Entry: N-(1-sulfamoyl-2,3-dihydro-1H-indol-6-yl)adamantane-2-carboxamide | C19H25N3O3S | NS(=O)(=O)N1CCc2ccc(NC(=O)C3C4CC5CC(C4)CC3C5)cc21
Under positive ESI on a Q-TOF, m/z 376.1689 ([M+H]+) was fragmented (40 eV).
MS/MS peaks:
{133.077, 100}, {135.117, 67}, {295.182, 30}, {106.066, 13}, {376.170, 9}, {214.065, 7}, {267.187, 2}
Ion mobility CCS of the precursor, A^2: 192.5
